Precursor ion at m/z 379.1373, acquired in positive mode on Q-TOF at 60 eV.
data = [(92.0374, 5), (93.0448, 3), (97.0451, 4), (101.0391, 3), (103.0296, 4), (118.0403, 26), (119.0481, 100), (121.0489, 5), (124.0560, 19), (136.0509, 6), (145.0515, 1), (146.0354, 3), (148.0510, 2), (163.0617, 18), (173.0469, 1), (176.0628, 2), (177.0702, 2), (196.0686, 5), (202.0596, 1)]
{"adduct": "[M+H]+", "precursor_ion": "C21H17F2N4O+", "formula": "C21H16F2N4O", "smiles": "O=C(NC(Cc1cccc(F)c1)c1cccc(F)c1)c1cnc2[nH]cnc2c1"}
